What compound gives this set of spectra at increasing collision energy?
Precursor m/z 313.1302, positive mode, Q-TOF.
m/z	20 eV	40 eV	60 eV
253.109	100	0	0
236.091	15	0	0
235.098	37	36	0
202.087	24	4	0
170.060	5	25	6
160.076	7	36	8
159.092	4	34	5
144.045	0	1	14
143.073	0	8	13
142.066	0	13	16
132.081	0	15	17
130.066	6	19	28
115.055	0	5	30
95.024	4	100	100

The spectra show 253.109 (C14H13N4O+) as the strongest signal at low energy, with 95.024 (C4H3N2O+) taking its place at high energy.
1. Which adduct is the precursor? [M+H]+
2. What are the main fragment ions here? 253.109 C14H13N4O+, 235.098 C14H11N4+, 202.087 C12H12NO2+, 170.060 C11H8NO+, 160.076 C10H10NO+, 159.092 C10H11N2+, 143.073 C10H9N+, 142.066 C10H8N+
3. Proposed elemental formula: C16H16N4O3
4. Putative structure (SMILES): COC(=O)C(Cc1c[nH]c2ccccc12)NC(=O)c1cc[nH]n1
